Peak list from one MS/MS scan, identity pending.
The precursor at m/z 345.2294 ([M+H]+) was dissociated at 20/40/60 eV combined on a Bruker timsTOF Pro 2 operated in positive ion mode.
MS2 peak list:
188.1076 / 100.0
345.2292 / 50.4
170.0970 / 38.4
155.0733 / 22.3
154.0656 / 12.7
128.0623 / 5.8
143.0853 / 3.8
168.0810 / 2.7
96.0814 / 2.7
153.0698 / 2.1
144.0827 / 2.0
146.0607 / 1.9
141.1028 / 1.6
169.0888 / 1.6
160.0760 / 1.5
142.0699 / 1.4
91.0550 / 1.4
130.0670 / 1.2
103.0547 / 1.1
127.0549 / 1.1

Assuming [M+H]+, what neutral mass results? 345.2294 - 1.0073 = 344.2221 Da.
22 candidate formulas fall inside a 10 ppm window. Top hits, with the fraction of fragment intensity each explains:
C10H30FN8O2P +2.3 ppm, 78%
C19H28N4O2 +2.6 ppm, 95%
C9H26F2N10O2 +3.8 ppm, 79%
C14H29ClN8 +5.1 ppm, 52%
C24H28N2 -9.1 ppm, 44%
Of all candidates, C19H28N4O2 explains the product ions best (+2.6 ppm, RDBE 8).
Reading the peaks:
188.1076 C12H14NO+, loss of C7H15N3O
170.0970 C12H12N+, loss of C7H17N3O2
155.0733 C11H9N+, loss of C8H20N3O2
154.0656 C11H8N+, loss of C8H21N3O2
128.0623 C10H8+, loss of C9H21N4O2
Bond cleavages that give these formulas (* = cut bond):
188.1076 *C(=O)c1cc(C)ccc1N1CCCC1
The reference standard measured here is N-[1-(carbamoylmethyl)piperidin-3-yl]-5-methyl-2-(pyrrolidin-1-yl)benzamide, C19H28N4O2, Cc1ccc(N2CCCC2)c(C(=O)NC2CCCN(CC(N)=O)C2)c1.
